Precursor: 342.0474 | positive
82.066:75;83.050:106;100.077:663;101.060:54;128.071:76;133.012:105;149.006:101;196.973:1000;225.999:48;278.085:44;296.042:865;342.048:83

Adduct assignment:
[M+H]+
Molecular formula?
C14H15NO5S2
Write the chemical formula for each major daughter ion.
296.042 C13H14NO3S2+; 196.973 C8H5O2S2+; 133.012 C8H5S+; 100.077 C5H10NO+; 83.050 C5H7O+
Structure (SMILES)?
O=C(O)C(NS(=O)(=O)c1csc2ccccc12)C1CCOC1
MS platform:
Bruker timsTOF Pro 2
Collision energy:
20 eV
CCS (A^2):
168.3
